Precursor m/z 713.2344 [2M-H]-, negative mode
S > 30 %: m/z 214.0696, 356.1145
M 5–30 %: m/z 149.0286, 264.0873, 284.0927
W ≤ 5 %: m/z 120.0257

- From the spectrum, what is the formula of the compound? C17H21F2NO3S
- Major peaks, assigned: 120.0257 C7H3FN-
- Molecular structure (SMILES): O=C(CC1CCSCC1)N(CCC(=O)O)Cc1cccc(F)c1F
- MS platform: Bruker timsTOF Pro 2
- Energy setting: 20/40/60 eV combined
- Collision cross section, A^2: 257.9
